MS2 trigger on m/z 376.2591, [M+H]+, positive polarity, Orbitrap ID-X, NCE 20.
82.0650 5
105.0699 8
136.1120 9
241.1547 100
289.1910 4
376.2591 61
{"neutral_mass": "375.2522", "formula": "C21H33N3O3", "smiles": "CCOC1CC(CNC(=O)N(C)Cc2cccc(C)c2)(N2CCOCC2)C1"}
